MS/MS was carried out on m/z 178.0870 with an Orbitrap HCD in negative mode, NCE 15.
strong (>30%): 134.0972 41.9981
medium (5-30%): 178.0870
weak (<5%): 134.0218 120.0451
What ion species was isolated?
[M-H]-
Fragment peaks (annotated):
134.0972 C9H12N-
What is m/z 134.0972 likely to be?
C9H12N-
Neutral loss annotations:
CO2 (carbon dioxide) to 134.0972
Neutral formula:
C10H13NO2
In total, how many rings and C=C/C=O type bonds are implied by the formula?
5
Can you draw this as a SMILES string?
N#CC1(C(=O)O)CC2CCC1CC2
Which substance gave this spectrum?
2-Cyanobicyclo[2.2.2]octane-2-carboxylic acid
